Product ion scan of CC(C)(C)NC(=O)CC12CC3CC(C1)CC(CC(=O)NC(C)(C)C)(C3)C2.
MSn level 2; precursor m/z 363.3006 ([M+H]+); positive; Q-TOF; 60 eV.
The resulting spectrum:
mz,intensity,formula
234.149,14,C14H20NO2+
206.154,4,C13H20NO+
192.139,51,C12H18NO+
175.112,43,C12H15O+
164.144,4,C11H18N+
157.101,4,C12H13+
150.129,6,
150.092,4,
149.133,9,C11H17+
147.117,54,C11H15+
136.076,27,
133.102,100,C10H13+
131.086,7,C10H11+
119.086,7,
119.050,5,
107.086,5,
105.070,28,
93.070,27,
91.055,37,
77.039,4,
Ion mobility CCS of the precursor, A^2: 194.4
